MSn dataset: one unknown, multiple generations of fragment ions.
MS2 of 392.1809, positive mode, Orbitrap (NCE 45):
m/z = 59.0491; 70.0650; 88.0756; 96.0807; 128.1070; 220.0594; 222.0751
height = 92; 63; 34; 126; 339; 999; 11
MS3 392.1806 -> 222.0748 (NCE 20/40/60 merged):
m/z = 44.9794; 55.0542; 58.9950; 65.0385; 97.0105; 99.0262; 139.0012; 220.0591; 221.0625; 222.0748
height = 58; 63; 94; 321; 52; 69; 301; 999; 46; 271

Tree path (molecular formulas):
C20H27FN3O2S+ -(C8H14N2O2)-> C12H13FNS+
Adduct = [M+H]+
Formula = C20H26FN3O2S
Smiles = COCCN1CCC(NC(=O)C(C)(C)c2csc(-c3ccccc3F)n2)C1
